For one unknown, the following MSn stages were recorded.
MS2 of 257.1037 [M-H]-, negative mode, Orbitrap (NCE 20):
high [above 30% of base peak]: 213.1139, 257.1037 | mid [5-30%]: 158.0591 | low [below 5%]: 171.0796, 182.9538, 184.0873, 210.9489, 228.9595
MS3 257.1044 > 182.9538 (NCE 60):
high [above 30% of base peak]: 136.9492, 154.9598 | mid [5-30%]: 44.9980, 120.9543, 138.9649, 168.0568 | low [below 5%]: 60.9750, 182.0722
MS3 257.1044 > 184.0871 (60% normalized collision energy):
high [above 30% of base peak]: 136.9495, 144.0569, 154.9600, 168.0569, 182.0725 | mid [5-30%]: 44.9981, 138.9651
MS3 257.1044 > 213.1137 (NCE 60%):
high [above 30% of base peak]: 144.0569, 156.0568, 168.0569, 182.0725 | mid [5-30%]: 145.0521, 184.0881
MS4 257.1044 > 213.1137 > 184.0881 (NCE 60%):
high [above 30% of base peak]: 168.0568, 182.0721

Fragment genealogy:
C13H13N4O2- -(C2H3NO2)-> C11H10N3-
C13H13N4O2- -(CO2)-> C12H13N4- -(CH3N)-> C11H10N3-
1. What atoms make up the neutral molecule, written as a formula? C13H14N4O2
2. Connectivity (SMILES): OC(=O)C1CCN(c2ccc3nccnc3n2)CC1
